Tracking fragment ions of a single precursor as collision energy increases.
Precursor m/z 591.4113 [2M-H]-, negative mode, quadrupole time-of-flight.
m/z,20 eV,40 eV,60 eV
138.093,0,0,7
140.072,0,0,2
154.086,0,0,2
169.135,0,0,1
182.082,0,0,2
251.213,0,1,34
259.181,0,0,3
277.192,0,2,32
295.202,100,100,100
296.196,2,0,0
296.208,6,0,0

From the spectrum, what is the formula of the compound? C16H28N2O3. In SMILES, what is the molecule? CC1CCCC(C(=O)O)N1CC(=O)NCC1CCCCC1.
